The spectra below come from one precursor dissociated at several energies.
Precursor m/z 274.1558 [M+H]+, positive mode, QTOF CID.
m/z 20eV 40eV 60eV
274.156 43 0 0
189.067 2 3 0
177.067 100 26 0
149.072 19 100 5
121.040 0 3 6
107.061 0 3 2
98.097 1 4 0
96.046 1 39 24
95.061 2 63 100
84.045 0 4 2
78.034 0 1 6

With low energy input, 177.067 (C9H9N2O2+) is the prominent product ion; with high energy input, 95.061 (C5H7N2+) is.
Major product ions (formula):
177.067 C9H9N2O2+, 149.072 C8H9N2O+, 96.046 C5H6NO+, 95.061 C5H7N2+
Determine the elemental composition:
C15H19N3O2
Please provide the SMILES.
N1(C2CCCC2)CC(C(=O)Nc2ccncc2)CC1=O
